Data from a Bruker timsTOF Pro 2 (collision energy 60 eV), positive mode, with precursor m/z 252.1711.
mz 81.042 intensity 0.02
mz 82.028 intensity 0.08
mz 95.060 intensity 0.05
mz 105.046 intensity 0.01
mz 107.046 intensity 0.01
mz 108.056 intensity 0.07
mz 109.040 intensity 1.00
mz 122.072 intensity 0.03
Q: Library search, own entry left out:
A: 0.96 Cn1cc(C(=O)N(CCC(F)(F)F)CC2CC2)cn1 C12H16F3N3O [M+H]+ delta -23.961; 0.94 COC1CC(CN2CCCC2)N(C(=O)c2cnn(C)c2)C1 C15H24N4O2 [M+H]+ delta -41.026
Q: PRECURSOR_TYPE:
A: [M+H-H2O]+
Q: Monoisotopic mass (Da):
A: 269.1739
Q: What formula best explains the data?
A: C13H23N3O3
Q: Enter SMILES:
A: COCCC(CO)NC(=O)c1cnn(C(C)C)c1C
